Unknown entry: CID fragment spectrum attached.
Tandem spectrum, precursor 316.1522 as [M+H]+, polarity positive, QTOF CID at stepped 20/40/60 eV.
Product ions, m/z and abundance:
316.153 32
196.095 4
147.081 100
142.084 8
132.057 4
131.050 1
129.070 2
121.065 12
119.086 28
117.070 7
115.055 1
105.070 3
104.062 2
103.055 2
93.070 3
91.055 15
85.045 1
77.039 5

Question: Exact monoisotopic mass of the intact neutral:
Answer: 315.1446
Question: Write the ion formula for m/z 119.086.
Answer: C9H11+
Question: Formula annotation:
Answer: C16H20F3NO2
Question: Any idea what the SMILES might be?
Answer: Cc1ccc2c(c1)CCC(C(=O)NCC(C)(C)C(F)(F)F)O2
